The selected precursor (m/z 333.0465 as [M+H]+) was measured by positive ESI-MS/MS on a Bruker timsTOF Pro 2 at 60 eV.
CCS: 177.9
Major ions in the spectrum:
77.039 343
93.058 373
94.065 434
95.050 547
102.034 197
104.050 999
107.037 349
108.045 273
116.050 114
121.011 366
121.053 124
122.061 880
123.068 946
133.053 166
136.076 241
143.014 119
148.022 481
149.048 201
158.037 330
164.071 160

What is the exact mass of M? 332.0386
Formula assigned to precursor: C16H14ClN2O2S+
Which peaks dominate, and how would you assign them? 158.037 C7H9ClNO+, 148.022 C8H6NS+, 122.061 C7H8NO+, 121.011 C7H5S+, 104.050 C7H6N+, 94.065 C6H8N+, 93.058 C6H7N+, 77.039 C6H5+
Calculated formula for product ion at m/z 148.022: C8H6NS+
Single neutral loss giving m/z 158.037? C9H5NOS
Characteristic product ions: 77.039 = phenyl
Molecular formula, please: C16H13ClN2O2S
How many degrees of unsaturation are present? 11
Which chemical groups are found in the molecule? amide, methoxy, nitrile, thioether, benzene ring, aryl chloride
Molecular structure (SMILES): COc1ccc(Cl)c(NC(=O)CSc2ccc(C#N)cc2)c1
Give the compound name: N-(2-chloro-5-methoxyphenyl)-2-[(4-cyanophenyl)sulfanyl]acetamide
